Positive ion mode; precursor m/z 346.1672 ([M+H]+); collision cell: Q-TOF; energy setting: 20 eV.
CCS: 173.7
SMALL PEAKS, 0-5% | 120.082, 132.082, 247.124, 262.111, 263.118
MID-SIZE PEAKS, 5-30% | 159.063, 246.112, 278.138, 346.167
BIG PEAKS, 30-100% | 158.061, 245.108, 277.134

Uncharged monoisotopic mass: 345.1590
The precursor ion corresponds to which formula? C20H20N5O+
Q: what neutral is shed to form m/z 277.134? C2H3N3
Based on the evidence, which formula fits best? C20H19N5O
Molecular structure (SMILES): c1(NCc2cc3ccccc3nc2OC)cccc(Cn2cnnc2)c1
